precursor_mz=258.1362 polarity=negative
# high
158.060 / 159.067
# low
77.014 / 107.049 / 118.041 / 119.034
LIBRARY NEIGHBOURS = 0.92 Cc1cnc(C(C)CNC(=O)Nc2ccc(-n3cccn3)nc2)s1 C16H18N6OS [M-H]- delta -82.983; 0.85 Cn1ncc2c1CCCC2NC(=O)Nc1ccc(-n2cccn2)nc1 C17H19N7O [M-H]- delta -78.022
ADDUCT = [M-H]-
FORMULA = C13H17N5O
PRECURSOR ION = C13H16N5O-
SMILES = CC(C)CNC(=O)Nc1ccc(-n2cccn2)nc1
INSTRUMENT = Bruker timsTOF Pro 2
COLLISION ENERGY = 40 eV
CCS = 166.1
